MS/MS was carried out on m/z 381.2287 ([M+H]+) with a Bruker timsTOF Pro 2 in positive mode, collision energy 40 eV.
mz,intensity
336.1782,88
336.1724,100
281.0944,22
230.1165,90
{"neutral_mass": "380.2212", "precursor_ion": "C22H29N4O2+", "fragments": "336.1724 C20H22N3O2+, 230.1165 C14H16NO2+", "neutral_losses": "C2H7N (dimethylamine or ethylamine) to 336.1724", "formula": "C22H28N4O2", "rdbe": "11", "groups": "amide; tertiary amine; benzene ring; pyridine; piperazine", "smiles": "CN(C)Cc1ccc(N2CCN(C(=O)C3CCOc4ccccc43)CC2)nc1", "name": "({6-[4-(3,4-dihydro-2H-1-benzopyran-4-carbonyl)piperazin-1-yl]pyridin-3-yl}methyl)dimethylamine"}
